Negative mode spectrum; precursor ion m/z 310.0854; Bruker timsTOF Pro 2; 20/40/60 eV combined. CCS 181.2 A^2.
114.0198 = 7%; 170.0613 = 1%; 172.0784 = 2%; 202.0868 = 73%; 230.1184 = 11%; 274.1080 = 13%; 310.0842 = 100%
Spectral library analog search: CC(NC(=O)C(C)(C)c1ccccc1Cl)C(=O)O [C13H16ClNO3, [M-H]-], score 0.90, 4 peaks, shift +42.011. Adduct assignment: [M-H]-. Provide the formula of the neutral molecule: C15H18ClNO4. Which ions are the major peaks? 274.1080 C15H16NO4-; 230.1184 C14H16NO2-; 202.0868 C12H12NO2-; 114.0198 C4H4NO3-. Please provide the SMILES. CC(NC(=O)C1(c2ccccc2Cl)CCOCC1)C(=O)O. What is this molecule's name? (2S)-2-{[4-(2-chlorophenyl)oxan-4-yl]formamido}propanoic acid.
